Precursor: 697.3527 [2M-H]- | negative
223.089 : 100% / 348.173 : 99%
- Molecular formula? C18H24FN3O3
- Annotated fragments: 348.173 C18H23FN3O3-; 223.089 C11H12FN2O2-
- Hydrogen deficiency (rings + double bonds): 8
- Which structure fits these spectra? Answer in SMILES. O=C(NC1CCCCC1)N1CCN(C(=O)c2ccc(O)cc2F)CC1
- Library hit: N-cyclohexyl-4-(2-fluoro-4-hydroxybenzoyl)piperazine-1-carboxamide
- Instrument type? Bruker timsTOF Pro 2
- Energy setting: 60 eV
- Collision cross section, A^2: 272.1
